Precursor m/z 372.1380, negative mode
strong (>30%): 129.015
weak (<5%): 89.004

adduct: [M+HCOO]-
formula: C15H19F2N3O3
fragments: 129.015 C6H3F2O-; 89.004 C6HO-
smiles: O=C(NCCOc1ccc(F)c(F)c1)NC1CCCCNC1=O
instrument: Bruker timsTOF Pro 2
collision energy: 40 eV
ccs: 187.6
